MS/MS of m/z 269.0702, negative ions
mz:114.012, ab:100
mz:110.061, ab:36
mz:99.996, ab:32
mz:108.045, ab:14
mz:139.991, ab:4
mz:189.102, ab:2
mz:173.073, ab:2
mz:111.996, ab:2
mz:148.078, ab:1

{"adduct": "[M-H]-", "formula": "C12H15ClN2O3", "fragments": "114.012 C5H5ClN-, 110.061 C6H8NO-, 99.996 C4H3ClN-", "smiles": "C1CCN(C(=O)c2cc(Cl)cn2C)C(C(=O)O)C1", "instrument": "Bruker timsTOF Pro 2", "collision_energy": "40 eV"}
